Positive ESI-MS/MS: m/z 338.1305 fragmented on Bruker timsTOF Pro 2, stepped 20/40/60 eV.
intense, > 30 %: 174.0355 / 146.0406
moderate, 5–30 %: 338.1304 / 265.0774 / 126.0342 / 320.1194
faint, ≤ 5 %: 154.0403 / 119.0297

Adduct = [M+H]+
Neutral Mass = 337.1227
Formula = C19H16FN3O2
Neutral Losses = H2O (water) to 320.1194
Smiles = N(C)(C(C)=O)c1ccc(NC(=O)c2cc(F)cc3cccnc23)cc1
